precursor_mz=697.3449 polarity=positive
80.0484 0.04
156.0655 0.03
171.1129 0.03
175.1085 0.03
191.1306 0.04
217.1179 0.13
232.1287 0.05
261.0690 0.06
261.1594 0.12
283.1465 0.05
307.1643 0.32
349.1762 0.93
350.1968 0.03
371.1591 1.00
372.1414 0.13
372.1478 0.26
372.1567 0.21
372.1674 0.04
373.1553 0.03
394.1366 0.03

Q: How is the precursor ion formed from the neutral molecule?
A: [2M+H]+
Q: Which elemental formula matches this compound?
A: C18H24N2O5
Q: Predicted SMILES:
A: CC(=O)N(CC(=O)O)CC1CN(C(=O)Cc2ccccc2C)CCO1
Q: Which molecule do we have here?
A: 2-[N-({4-[2-(2-methylphenyl)acetyl]morpholin-2-yl}methyl)acetamido]acetic acid
Q: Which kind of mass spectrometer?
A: Bruker timsTOF Pro 2
Q: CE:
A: 20/40/60 eV combined
